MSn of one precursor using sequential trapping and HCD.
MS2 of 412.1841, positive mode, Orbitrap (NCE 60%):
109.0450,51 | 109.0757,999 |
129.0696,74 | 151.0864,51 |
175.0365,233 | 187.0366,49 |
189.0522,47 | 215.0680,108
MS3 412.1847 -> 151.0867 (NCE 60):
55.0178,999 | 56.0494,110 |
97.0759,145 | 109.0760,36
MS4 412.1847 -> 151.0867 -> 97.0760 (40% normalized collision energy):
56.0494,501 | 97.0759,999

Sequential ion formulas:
C20H25F3N3O3+ -(C12H14F3NO2)-> C8H11N2O+ -(C3H2O)-> C5H9N2+
ADDUCT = [M+H]+
FORMULA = C20H24F3N3O3
SMILES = FC(F)(F)Oc1cccc(C2(NC(=O)CCc3cnn(C)c3C)CCOCC2)c1
